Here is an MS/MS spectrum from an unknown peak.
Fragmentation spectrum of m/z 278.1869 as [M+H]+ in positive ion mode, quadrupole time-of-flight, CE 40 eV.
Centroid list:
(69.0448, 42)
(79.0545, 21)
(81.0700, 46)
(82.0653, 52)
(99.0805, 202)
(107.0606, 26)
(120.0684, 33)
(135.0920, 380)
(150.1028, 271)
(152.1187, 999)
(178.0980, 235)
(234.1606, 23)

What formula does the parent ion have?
C15H24N3O2+
Peak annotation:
152.1187 C8H14N3+, 150.1028 C8H12N3+, 135.0920 C8H11N2+
Interpret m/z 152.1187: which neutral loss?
C7H10O2
Give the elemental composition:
C15H23N3O2
Functional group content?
amide, piperidine, imidazole
Connectivity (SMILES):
C1(C(=O)N2CCC(c3ncc[nH]3)CC2)CCCOC1C
